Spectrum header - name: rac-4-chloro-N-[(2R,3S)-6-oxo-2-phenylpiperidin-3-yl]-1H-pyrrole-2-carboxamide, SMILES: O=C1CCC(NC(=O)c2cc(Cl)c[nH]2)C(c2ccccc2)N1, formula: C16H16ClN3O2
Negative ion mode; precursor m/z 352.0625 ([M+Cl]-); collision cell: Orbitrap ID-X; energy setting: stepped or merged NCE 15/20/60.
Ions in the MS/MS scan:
41.998; 16 | 99.995; 19 | 143.001; 26 | 316.086; 100 | 352.063; 4
